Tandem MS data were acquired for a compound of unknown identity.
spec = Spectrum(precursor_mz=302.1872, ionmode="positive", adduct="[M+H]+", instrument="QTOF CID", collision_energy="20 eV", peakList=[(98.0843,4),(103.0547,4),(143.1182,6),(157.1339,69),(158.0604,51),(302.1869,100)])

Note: [M+H]+ assumed; M = 302.1872 - 1.0073 = 301.1799 Da.
Formula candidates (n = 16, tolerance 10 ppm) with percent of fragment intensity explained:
C14H24FN3O3 -0.8 ppm, 59%
C8H25FN7O2P +2.6 ppm, 97%
C17H23N3O2 +3.0 ppm, 100%
C10H20FN9O +8.1 ppm, 62%
Fragment-based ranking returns C17H23N3O2; error = +3.0 ppm, RDBE = 8.
Fragments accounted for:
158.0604 C10H8NO+, loss of C7H16N2O
157.1339 C8H17N2O+, loss of C9H7NO
143.1182 C7H15N2O+, loss of C10H9NO
98.0843 C5H10N2+, loss of C12H14NO2
Bond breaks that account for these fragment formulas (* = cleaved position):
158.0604 *Cc1nc(-c2ccccc2)co1
157.1339 *CN1CCN(CCOC)CC1
143.1182 *N1CCN(CCOC)CC1
The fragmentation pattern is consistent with COCCN1CCN(Cc2nc(-c3ccccc3)co2)CC1, formula C17H23N3O2.
